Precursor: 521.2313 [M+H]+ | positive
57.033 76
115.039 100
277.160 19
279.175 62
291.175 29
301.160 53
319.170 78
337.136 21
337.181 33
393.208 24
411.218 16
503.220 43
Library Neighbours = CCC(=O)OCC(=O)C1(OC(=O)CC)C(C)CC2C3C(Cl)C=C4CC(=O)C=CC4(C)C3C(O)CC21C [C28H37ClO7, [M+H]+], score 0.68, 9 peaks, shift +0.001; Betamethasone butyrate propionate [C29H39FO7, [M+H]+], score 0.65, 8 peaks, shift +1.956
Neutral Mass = 520.2228
Formula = C28H37ClO7
Precursor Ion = C28H38ClO7+
Fragments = 503.220 C28H36ClO6+; 115.039 C5H7O3+; 57.033 C3H5O+
Class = Lipids and lipid-like molecules > Steroids and steroid derivatives > Pregnane steroids
Smiles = CCC(=O)OCC(=O)C1(OC(=O)CC)C(C)CC2C3CCC4=CC(=O)C=CC4(C)C3(Cl)C(O)CC21C
Name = Beclomethasone dipropionate
Instrument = Orbitrap ID-X
Collision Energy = NCE 15%
